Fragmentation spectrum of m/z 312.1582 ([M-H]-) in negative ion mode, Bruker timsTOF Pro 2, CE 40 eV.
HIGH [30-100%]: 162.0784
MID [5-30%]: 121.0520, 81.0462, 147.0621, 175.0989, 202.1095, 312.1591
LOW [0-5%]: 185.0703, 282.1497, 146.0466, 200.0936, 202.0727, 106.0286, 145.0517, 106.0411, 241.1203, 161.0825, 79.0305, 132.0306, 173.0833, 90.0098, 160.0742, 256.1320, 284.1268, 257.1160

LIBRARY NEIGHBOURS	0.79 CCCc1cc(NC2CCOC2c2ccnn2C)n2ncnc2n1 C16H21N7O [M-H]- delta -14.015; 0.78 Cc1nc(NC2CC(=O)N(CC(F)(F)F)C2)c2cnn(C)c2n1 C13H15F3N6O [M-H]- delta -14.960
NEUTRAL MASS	313.1651
FORMULA	C15H19N7O
FRAGMENTS	282.1497 C14H16N7-; 202.1095 C10H12N5-; 175.0989 C9H11N4-; 162.0784 C7H8N5-; 81.0462 C4H5N2-
SMILES	Cc1nc(NC2CCOC2c2ccnn2C)c2cnn(C)c2n1
